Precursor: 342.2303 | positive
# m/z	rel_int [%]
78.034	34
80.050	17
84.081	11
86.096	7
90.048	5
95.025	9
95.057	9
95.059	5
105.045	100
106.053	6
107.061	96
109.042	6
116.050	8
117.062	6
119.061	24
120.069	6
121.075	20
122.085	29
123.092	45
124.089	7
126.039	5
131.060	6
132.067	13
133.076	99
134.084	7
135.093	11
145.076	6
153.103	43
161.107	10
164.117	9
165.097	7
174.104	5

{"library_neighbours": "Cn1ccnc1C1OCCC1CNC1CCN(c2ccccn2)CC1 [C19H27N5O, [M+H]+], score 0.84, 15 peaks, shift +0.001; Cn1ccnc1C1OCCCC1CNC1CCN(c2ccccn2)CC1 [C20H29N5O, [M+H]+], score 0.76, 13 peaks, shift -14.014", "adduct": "[M+H]+", "formula": "C19H27N5O", "rdbe": "9", "smiles": "Cn1ccnc1C1OCCC1CNC1CCN(c2ccncc2)CC1", "instrument": "Bruker timsTOF Pro 2", "collision_energy": "60 eV", "ccs": "184.9"}
